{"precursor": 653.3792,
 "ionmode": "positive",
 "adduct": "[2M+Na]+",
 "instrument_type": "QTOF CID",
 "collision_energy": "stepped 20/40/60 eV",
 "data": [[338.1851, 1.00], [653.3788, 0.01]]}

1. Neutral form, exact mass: 315.1947
2. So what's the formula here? C18H25N3O2
3. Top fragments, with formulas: 338.1851 C18H25N3NaO2+
